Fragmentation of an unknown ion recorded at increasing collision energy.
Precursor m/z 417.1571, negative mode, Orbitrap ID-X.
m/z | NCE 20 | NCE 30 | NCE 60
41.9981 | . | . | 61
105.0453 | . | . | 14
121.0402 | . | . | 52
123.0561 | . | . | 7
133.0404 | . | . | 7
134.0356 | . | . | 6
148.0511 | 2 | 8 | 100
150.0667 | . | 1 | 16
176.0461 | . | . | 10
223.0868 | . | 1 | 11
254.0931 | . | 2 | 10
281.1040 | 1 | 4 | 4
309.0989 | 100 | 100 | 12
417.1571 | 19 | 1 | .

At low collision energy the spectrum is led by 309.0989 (C16H13N4O3-); at high energy, 148.0511 (C7H6N3O-) takes over.
ADDUCT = [M-H]-
FRAGMENTS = 309.0989 C16H13N4O3-, 176.0461 C8H6N3O2-, 150.0667 C7H8N3O-, 148.0511 C7H6N3O-, 121.0402 C6H5N2O-, 105.0453 C6H5N2-, 41.9981 CNO-
FORMULA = C23H22N4O4
SMILES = O=C(NCc1ccc(C(=O)N2CCc3c(nc[nH]c3=O)C2)cc1)OCc1ccccc1
